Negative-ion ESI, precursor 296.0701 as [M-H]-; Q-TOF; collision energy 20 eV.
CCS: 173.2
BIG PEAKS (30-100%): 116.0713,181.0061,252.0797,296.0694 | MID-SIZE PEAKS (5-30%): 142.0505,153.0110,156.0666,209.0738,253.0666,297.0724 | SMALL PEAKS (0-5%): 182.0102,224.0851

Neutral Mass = 297.0768
Precursor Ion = C14H15ClNO4-
Fragments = 252.0797 C13H15ClNO2-, 181.0061 C9H6ClO2-, 156.0666 C7H10NO3-, 153.0110 C8H6ClO-, 142.0505 C6H8NO3-, 116.0713 C5H10NO2-
Neutral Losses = CO2 (carbon dioxide) to 252.0797
Formula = C14H16ClNO4
Rdbe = 7
Groups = carboxylic acid, amide, benzene ring, aryl chloride
Smiles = CC(C)C(NC(=O)C1Cc2cc(Cl)ccc2O1)C(=O)O
